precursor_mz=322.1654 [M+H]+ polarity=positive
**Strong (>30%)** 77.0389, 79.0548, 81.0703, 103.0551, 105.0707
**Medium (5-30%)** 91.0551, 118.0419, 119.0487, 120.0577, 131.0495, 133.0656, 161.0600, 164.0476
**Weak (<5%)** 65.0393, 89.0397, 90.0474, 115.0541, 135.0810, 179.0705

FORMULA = C17H23NO5
FRAGMENTS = 161.0600 C10H9O2+; 133.0656 C9H9O+; 105.0707 C8H9+; 103.0551 C8H7+; 91.0551 C7H7+; 81.0703 C6H9+; 79.0548 C6H7+; 77.0389 C6H5+
DIAGNOSTIC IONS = 91.0551 = benzyl/tropylium; 77.0389 = phenyl
SMILES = COc1cc(C(=O)O)ccc1CCNC(=O)C1CCC(O)CC1
INSTRUMENT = Bruker timsTOF Pro 2
COLLISION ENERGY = 60 eV
CCS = 179.8
